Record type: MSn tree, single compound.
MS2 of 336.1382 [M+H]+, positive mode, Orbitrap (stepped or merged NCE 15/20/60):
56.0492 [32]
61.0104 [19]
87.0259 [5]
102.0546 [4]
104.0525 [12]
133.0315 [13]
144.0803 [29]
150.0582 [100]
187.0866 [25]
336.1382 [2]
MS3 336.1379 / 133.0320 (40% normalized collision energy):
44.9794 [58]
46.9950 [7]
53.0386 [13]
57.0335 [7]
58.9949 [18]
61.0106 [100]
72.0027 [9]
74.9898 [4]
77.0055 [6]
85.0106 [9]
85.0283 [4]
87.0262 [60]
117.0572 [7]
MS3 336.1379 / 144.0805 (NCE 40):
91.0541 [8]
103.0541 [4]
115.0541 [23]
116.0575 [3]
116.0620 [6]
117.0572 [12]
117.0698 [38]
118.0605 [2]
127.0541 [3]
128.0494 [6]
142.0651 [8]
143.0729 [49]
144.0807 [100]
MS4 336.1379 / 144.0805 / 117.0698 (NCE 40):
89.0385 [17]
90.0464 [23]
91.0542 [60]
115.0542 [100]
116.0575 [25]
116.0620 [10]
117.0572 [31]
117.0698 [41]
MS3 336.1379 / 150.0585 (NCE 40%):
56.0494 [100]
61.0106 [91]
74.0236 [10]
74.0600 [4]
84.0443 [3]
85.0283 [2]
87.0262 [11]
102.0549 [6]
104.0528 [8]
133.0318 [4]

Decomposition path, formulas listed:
C16H22N3O3S+, minus C11H13N3O gives C5H9O2S+
C16H22N3O3S+, minus C6H12N2O3S gives C10H10N+, minus CHN gives C9H9+
C16H22N3O3S+, minus C11H10N2O gives C5H12NO2S+
{"formula": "C16H21N3O3S", "smiles": "CSCCC(NC(=O)NCCc1c[nH]c2ccccc12)C(=O)O"}
